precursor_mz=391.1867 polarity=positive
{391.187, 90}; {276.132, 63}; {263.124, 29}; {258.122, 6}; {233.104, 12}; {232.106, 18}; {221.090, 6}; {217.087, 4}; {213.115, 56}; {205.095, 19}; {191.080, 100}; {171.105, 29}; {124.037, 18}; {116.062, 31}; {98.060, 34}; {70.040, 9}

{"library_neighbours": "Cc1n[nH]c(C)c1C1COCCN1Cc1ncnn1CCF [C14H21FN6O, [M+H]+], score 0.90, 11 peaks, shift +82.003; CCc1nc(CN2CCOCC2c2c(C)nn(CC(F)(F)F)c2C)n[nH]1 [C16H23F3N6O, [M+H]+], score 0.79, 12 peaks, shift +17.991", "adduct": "[M+H]+", "formula": "C16H22F4N6O", "fragments": "276.132 C12H17F3N3O+, 213.115 C9H14FN4O+, 98.060 C5H8NO+", "groups": "tertiary amine; morpholine; pyrazole; trifluoromethyl", "smiles": "n1c(C)c(C2COCCN2Cc2ncnn2CCF)c(C)n1CC(F)(F)F", "instrument": "Bruker timsTOF Pro 2", "collision_energy": "stepped 20/40/60 eV", "ccs": "180.7"}
